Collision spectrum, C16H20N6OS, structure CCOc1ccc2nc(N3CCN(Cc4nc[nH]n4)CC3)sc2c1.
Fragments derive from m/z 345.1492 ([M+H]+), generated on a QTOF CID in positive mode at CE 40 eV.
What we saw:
Large, 30-100%:
193.044 [C9H9N2OS+]; 195.059 [C9H11N2OS+]; 221.075 [C11H13N2OS+]
Medium, 5-30%:
80.050 [C5H6N+]; 82.066 [C5H8N+]; 207.060 [C10H11N2OS+]; 276.117 [C14H18N3OS+]
CCS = 187.6
